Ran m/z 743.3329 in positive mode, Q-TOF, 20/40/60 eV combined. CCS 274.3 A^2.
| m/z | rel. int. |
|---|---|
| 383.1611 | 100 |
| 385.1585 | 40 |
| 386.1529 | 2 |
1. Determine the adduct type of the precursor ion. [2M+Na]+
2. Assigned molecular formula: C19H25ClN4O
3. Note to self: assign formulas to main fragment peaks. 383.1611 C19H25ClN4NaO+
